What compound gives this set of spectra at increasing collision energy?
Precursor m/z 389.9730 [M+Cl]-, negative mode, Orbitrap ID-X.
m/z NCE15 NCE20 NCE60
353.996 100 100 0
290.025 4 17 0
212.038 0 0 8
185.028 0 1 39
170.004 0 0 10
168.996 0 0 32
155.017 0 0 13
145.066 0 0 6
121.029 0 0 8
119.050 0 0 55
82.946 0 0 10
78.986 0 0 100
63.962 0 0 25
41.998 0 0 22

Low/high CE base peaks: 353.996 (C12H14Cl2NO5S-) / 78.986 (CH3O2S-).
Fragments: 353.996 C12H14Cl2NO5S-, 290.025 C11H13ClNO4S-, 185.028 C8H9O3S-, 168.996 C7H5O3S-, 155.017 C7H7O2S-, 119.050 C8H7O-, 82.946 CHCl2-, 78.986 CH3O2S-
Formula: C12H15Cl2NO5S
Class: Benzenesulfonyl compounds
Smiles: CS(=O)(=O)c1ccc(C(O)C(CO)NC(=O)C(Cl)Cl)cc1
Name: thiamphenicol
